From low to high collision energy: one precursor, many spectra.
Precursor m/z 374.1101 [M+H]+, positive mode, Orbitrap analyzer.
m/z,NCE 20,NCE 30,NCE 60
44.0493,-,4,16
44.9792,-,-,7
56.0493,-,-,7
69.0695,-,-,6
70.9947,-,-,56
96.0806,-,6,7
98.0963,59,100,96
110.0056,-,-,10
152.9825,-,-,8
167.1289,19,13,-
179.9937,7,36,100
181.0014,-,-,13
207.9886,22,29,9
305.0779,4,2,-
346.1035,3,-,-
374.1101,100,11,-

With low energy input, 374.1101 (C17H20N5OS2+) is the prominent product ion; with high energy input, 179.9937 (C8H6NS2+) is.
{"fragments": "207.9886 C9H6NOS2+, 181.0014 C8H7NS2+, 179.9937 C8H6NS2+, 167.1289 C8H15N4+, 110.0056 C5H4NS+, 98.0963 C6H12N+, 44.0493 C2H6N+", "formula": "C17H19N5OS2", "smiles": "O=C(Cc1csc(-c2cccs2)n1)N1CCC(Cn2ccnn2)CC1", "name": "2-[2-(thiophen-2-yl)-1,3-thiazol-4-yl]-1-{4-[(1H-1,2,3-triazol-1-yl)methyl]piperidin-1-yl}ethan-1-one"}
